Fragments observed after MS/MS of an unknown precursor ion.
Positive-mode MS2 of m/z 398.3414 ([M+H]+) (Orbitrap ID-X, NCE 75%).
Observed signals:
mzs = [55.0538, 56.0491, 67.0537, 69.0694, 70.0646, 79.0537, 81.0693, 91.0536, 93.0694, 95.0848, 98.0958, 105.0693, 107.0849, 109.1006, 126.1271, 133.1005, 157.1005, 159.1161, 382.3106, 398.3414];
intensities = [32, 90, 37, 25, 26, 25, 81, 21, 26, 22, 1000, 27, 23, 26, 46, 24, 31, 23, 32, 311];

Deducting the [M+H]+ adduct from the precursor gives 398.3414 - 1.0073 = 397.3341 Da.
Candidates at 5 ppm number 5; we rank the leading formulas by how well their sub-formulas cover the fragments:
C27H43NO -0.9 ppm, 98%
C20H40FN7 +3.0 ppm, 95%
C24H44FNO2 -3.7 ppm, 90%
C22H43F4N +2.4 ppm, 0%
On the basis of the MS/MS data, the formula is C27H43NO (-0.9 ppm; 7 rings and double bonds).
So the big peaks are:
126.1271 C8H16N+, loss of C19H28O
98.0958 C6H12N+, loss of C21H32O
81.0693 C6H9+, loss of C21H35NO
67.0537 C5H7+, loss of C22H37NO
56.0491 C3H6N+, loss of C24H38O
Pieces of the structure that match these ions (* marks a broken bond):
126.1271 *C(C)C1CCC(C)CN1*
98.0958 *C1CCC(C)CN1*
67.0537 *CCC(C)C*
Our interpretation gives Solanidine (C27H43NO): CC1CCC2C(C)C3C(CC4C5CC=C6CC(O)CCC6(C)C5CCC43C)N2C1
Which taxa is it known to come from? Solanum tuberosum, Veratrum taliense and 17 more
